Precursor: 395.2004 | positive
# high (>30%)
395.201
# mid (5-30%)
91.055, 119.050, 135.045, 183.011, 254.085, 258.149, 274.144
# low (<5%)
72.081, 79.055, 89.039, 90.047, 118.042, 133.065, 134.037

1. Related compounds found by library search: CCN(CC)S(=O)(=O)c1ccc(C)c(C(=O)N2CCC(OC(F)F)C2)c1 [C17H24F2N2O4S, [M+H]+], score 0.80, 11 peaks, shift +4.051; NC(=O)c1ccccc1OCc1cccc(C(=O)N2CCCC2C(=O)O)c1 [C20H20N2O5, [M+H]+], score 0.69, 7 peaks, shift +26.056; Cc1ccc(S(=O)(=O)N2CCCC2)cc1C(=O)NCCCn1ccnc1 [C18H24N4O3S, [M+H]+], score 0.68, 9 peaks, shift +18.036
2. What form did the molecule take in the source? [M+H]+
3. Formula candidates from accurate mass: C28H26O2 (-0.4 ppm), C20H30N2O4S (+1.3 ppm), C11H29F3N8S2 (+5.7 ppm); 86 CHNOPSFCl formulas within 10 ppm
4. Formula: C20H30N2O4S
5. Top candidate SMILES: CCN(CC)S(=O)(=O)c1ccc(C)c(C(=O)N2CCC3(CCCOC3)C2)c1
6. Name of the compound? N,N-diethyl-4-methyl-3-{7-oxa-2-azaspiro[4.5]decane-2-carbonyl}benzene-1-sulfonamide
7. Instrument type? Bruker timsTOF Pro 2
8. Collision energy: 20/40/60 eV combined
9. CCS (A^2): 197.8
